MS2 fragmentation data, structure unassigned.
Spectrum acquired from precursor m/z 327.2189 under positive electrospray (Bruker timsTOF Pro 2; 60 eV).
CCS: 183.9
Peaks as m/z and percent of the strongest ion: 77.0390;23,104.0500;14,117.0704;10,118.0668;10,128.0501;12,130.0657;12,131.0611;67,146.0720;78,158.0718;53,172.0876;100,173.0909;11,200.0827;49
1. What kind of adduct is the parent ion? [M+H]+
2. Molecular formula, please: C19H26N4O
3. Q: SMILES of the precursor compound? CCC1CCCCCN1C(=O)CCc1nncn1-c1ccccc1
